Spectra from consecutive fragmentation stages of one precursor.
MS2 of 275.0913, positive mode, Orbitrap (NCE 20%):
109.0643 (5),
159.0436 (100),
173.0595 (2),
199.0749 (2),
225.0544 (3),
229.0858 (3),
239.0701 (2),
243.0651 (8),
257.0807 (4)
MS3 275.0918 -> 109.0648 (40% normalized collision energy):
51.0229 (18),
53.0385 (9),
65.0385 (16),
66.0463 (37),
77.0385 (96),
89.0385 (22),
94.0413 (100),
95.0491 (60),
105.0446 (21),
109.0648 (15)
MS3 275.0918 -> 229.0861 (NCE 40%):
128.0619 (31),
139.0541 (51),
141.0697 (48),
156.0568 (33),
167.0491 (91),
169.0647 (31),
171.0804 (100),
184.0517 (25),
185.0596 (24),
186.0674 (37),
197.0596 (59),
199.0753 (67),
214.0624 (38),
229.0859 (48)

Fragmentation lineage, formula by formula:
C15H15O5+ -(C8H6O4)-> C7H9O+
C15H15O5+ -(CH2O2)-> C14H13O3+
Adduct: [M+H]+
Formula: C15H14O5
Smiles: c1cc2c(cc1C=CC1CC(OC)=CC(=O)O1)OCO2
Name: Methysticin
